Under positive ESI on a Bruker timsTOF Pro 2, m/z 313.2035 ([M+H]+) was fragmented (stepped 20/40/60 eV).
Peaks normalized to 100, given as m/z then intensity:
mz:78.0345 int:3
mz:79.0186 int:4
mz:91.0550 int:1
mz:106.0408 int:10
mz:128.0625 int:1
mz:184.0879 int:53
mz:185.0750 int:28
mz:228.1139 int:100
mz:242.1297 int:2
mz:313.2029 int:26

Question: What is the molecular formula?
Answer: C18H24N4O
Question: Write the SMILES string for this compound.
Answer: CN1CCN(C(=O)c2cc(Cc3ccccc3)n[nH]2)C(C)(C)C1
